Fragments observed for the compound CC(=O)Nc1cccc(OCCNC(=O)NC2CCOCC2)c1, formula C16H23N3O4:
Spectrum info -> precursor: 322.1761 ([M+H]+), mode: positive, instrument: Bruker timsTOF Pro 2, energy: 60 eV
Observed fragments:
strong (>30%): 110.061 [C6H8NO+]
medium (5-30%): 99.056 [C4H7N2O+] 93.034 [C6H5O+] 92.050 [C6H6N+] 87.055 [C3H7N2O+] 85.065 [C5H9O+]
weak (<5%): 152.073 [C8H10NO2+] 136.039 134.060 [C8H8NO+] 91.055 [C7H7+] 67.055 [C5H7+] 65.040 [C5H5+]
CCS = 173.9
